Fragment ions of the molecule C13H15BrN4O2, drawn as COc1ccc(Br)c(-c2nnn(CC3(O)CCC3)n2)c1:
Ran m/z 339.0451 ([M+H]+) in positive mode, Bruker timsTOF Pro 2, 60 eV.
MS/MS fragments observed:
77.0393  46; 78.0347  16; 91.0423  60; 91.0551  8; 92.0498  33;
102.0344  13; 103.0423  61; 105.0454  53; 117.0219  22; 118.0530  69;
119.0605  51; 133.0403  27; 133.0525  100; 148.0632  43; 168.9528  12;
211.9711  35
